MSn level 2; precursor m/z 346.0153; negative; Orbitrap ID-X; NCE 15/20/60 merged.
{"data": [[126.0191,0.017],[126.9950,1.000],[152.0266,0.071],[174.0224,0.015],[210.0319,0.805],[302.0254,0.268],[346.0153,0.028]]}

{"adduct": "[M-H]-", "neutral_mass": "347.0230", "candidate_formulas": "C9H4F3N7O5 (-0.1 ppm), C13H14ClNO6S (-1.3 ppm), C14H15ClFNO2S2 (+2.6 ppm), C17H6ClN5O2 (+4.5 ppm); 58 CHNOPSFCl formulas within 5 ppm", "formula": "C13H14ClNO6S", "fragments": "302.0254 C12H13ClNO4S-, 210.0319 C10H9ClNO2-, 152.0266 C8H7ClN-, 126.9950 C6H4ClO-", "rdbe": "7", "smiles": "O=C(O)C1CS(=O)(=O)CCN1C(=O)COc1ccccc1Cl"}
